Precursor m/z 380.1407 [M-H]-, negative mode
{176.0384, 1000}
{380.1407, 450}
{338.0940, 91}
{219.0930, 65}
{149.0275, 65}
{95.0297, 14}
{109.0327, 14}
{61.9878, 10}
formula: C21H20FN3O3
groups: amide; ketone; benzene ring; pyrazole; aryl fluoride
smiles: c1(C(=O)Nc2cccc(C(C)=O)c2)nn(-c2ccc(F)cc2)cc1OCCC
instrument: Orbitrap ID-X
collision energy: merged NCE 20/30/60
